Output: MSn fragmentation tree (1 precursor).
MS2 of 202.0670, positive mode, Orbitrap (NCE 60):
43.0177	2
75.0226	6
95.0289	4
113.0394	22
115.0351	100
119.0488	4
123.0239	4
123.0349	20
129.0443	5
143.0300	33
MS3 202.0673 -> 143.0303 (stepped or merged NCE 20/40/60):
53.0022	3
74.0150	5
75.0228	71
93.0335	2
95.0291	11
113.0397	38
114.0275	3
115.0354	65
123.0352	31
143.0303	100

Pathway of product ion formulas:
C9H10F2NO2+ -(C2H5NO)-> C7H5F2O+
Which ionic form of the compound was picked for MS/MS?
[M+H]+
Give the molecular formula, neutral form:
C9H9F2NO2
Top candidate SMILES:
NC(CC(=O)O)c1ccc(F)cc1F
Identity:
(3R)-3-amino-3-(2,4-difluorophenyl)propanoic acid
